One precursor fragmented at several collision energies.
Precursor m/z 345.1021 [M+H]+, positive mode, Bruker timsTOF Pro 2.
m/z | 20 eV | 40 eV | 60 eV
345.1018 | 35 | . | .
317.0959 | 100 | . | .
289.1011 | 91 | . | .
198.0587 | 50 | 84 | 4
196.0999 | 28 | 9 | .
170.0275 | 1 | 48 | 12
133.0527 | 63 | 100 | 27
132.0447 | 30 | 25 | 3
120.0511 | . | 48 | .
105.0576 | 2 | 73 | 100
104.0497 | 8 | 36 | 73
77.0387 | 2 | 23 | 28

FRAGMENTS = 198.0587 C9H12NO2S+; 170.0275 C7H8NO2S+; 132.0447 C8H6NO+; 105.0576 C7H7N+; 104.0497 C7H6N+; 77.0387 C6H5+
FORMULA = C16H16N4O3S
SMILES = CCS(=O)(=O)c1ccc(NC(=O)Cn2nnc3ccccc32)cc1
